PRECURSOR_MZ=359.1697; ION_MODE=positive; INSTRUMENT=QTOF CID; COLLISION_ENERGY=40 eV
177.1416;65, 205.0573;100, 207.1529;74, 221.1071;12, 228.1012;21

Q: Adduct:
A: [M+H]+
Q: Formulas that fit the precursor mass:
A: C16H21F3N4O2 (+2.1 ppm), C12H28Cl2N6O2 (-7.4 ppm), C11H19F5N8 (-8.0 ppm), C16H33Cl2O2P (+8.1 ppm); 69 CHNOPSFCl formulas within 10 ppm
Q: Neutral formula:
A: C16H21F3N4O2
Q: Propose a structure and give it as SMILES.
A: COC1(c2nc(CC(F)(F)F)no2)CCN(C2CCC(C#N)C2)CC1
Q: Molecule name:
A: 3-{4-methoxy-4-[3-(2,2,2-trifluoroethyl)-1,2,4-oxadiazol-5-yl]piperidin-1-yl}cyclopentane-1-carbonitrile
